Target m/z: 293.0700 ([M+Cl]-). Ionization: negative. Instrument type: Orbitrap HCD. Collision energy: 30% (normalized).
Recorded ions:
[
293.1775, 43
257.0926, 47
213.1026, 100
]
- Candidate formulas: C14H14N2O3 (+0.6 ppm), C9H17F3N2OS (-3.0 ppm), C8H15N6O2P (+4.6 ppm); 12 CHNOPSFCl formulas within 5 ppm
- What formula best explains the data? C14H14N2O3
- Annotated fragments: 257.0926 C14H13N2O3-; 213.1026 C13H13N2O-
